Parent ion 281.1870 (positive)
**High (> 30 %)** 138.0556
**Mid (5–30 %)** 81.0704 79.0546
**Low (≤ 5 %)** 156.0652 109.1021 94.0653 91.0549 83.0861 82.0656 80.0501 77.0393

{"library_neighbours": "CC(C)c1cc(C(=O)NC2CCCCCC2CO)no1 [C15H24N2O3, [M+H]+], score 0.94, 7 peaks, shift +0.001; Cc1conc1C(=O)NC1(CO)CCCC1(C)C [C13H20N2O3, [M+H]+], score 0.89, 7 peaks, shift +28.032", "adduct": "[M+H]+", "candidate_formulas": "C14H29ClO3 (-2.9 ppm), C15H24N2O3 (+3.7 ppm), C9H25N6O2P (+7.4 ppm); 14 CHNOPSFCl formulas within 10 ppm", "formula": "C15H24N2O3", "fragments": "138.0556 C7H8NO2+; 81.0704 C6H9+; 79.0546 C6H7+", "groups": "amide", "name": "5-(propan-2-yl)-N-{[(2R,3R)-2-(propan-2-yl)oxolan-3-yl]methyl}-1,2-oxazole-3-carboxamide", "smiles": "c1(C(=O)NCC2CCOC2C(C)C)cc(C(C)C)on1", "instrument": "Bruker timsTOF Pro 2", "collision_energy": "60 eV", "ccs": "169.1"}
